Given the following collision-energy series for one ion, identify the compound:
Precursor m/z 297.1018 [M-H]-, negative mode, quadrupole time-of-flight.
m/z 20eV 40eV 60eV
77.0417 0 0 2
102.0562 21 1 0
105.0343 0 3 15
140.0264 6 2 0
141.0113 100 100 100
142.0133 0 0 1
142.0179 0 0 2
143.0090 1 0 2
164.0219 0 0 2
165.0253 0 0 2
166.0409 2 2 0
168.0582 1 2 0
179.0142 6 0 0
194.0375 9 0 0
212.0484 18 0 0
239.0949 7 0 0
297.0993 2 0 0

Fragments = 212.0484 C10H11ClNO2-, 141.0113 C7H6ClO-, 105.0343 C7H5O-, 102.0562 C4H8NO2-
Formula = C14H19ClN2O3
Smiles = C(Oc1ccc(Cl)cc1C)C(=O)NC(C)C(=O)NCC
